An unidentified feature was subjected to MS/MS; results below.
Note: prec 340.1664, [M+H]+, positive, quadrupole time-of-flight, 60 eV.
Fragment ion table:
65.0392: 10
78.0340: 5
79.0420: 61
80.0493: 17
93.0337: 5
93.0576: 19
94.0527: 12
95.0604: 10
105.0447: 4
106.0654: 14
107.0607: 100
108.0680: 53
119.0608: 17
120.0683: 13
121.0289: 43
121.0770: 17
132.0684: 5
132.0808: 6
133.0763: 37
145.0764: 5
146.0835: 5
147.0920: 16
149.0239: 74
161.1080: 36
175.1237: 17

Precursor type [M+H]+; M(neutral) = 340.1664 - 1.0073 = 339.1591 Da.
44 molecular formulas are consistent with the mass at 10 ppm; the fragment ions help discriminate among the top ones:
C12H21N9OS +0.4 ppm, 100%
C16H22FN3O4 -0.9 ppm, 100%
C19H21N3O3 +2.5 ppm, 100%
C14H22ClN7O +5.0 ppm, 100%
Fragment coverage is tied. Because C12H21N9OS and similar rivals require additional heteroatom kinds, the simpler C19H21N3O3 is chosen (+2.5 ppm; RDBE 11).
Going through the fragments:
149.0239 C8H5O3+, loss of C11H17N3
121.0289 C7H5O2+, loss of C12H17N3O
108.0680 C6H8N2+, loss of C13H14NO3
107.0607 C6H7N2+, loss of C13H15NO3
79.0420 C5H5N+, loss of C14H17N2O3
Everything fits c1cc(C(=O)NCC2CCN(c3ccncc3)CC2)ccc1C(=O)O, a C19H21N3O3 molecule.
